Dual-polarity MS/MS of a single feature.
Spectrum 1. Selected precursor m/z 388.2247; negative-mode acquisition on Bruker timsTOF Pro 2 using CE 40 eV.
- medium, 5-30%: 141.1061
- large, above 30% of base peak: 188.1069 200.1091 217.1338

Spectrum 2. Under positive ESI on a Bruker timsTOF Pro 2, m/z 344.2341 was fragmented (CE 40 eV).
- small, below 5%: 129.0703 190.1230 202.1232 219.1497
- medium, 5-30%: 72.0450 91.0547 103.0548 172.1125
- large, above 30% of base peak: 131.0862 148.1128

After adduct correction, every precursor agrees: 343.2265 from 388.2247 as [M+HCOO]-; 343.2268 from 344.2341 as [M+H]+.
1. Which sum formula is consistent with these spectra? C20H29N3O2
2. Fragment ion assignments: from the [M+HCOO]- precursor, 217.1338 C13H17N2O-, 200.1091 C13H14NO-, 188.1069 C12H14NO-
3. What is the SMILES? C1CC1(CNC(=O)CCNC(=O)NC1CCCCC1)c1ccccc1
4. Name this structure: 3-[(cyclohexylcarbamoyl)amino]-N-[(1-phenylcyclopropyl)methyl]propanamide
